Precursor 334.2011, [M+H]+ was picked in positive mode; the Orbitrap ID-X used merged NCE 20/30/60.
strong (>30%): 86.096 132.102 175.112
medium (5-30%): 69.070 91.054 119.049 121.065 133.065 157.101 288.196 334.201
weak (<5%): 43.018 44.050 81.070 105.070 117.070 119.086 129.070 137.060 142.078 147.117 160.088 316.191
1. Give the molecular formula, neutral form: C19H27NO4
2. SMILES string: CCC(C)C(NC(=O)Cc1ccc2c(c1)CCC(C)(C)O2)C(=O)O
